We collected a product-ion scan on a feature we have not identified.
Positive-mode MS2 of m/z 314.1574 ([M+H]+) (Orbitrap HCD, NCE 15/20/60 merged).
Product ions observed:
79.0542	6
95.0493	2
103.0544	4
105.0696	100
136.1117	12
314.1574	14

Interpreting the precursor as [M+H]+ gives M = 314.1574 - 1.0073, i.e. 313.1501 Da.
13 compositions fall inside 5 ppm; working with C19H23NOS (+0.3 ppm; RDBE 9).
Explaining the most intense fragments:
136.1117 C9H14N+, loss of C10H10OS
105.0696 C8H9+, loss of C11H15NOS
103.0544 C8H7+, loss of C11H17NOS
79.0542 C6H7+, loss of C13H17NOS
Assigned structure Cc1cc(C)c(NC(=O)CSCc2ccccc2C)c(C)c1; molecular formula C19H23NOS.
